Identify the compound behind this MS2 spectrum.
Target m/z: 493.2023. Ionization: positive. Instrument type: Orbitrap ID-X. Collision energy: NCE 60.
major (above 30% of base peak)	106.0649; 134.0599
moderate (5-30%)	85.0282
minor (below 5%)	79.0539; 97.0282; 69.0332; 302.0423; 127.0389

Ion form [M+NH4]+; neutral M computed as 493.2023 - 18.0338 = 475.1685.
My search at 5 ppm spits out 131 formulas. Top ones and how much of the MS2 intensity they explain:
C20H29NO12 -1.1 ppm, 99%
C13H28F2N9O4PS -1.2 ppm, 100%
C25H25N5O3S +1.4 ppm, 100%
Coverage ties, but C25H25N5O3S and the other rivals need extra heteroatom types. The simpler C20H29NO12 is right (-1.1 ppm; RDBE 7).
Diagnostic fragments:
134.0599 C8H8NO+, loss of C12H25NO11
106.0649 C7H8N+, loss of C13H25NO12
97.0282 C5H5O2+, loss of C15H28N2O10
85.0282 C4H5O2+, loss of C16H28N2O10
79.0539 C6H7+, loss of C14H26N2O12
69.0332 C4H5O+, loss of C16H28N2O11
Observed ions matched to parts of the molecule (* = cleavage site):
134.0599 *C(C(N)=O)c1ccccc1
79.0539 *c1ccccc1
Formula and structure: C20H29NO12; NC(=O)C(OC1OC(COC2OC(CO)C(O)C(O)C2O)C(O)C(O)C1O)c1ccccc1
Which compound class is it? Lipids and lipid-like molecules > Fatty Acyls > Fatty acyl glycosides
